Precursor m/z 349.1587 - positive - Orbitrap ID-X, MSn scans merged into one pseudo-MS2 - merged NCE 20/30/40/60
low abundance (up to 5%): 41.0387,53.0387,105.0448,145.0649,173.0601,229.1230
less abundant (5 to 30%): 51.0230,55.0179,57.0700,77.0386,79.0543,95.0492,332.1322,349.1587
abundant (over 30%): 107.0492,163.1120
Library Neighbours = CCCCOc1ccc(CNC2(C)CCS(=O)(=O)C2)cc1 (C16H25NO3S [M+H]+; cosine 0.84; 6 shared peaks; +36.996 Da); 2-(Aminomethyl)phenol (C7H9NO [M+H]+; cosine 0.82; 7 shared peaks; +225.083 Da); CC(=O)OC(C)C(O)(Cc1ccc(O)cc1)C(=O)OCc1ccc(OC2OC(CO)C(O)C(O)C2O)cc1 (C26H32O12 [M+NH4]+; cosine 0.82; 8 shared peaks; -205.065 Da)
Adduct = [M+H]+
Candidate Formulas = C11H24N8OS2 (-0.1 ppm), C8H20ClF3N10 (+0.3 ppm), C18H24N2O3S (+1.9 ppm); 34 CHNOPSFCl formulas within 5 ppm
Formula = C18H24N2O3S
Fragments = 163.1120 C11H15O+, 107.0492 C7H7O+, 95.0492 C6H7O+
Rdbe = 8
Smiles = C(C=C1SC(=O)N(CCN)C1=O)Cc1ccc(OCCCC)cc1
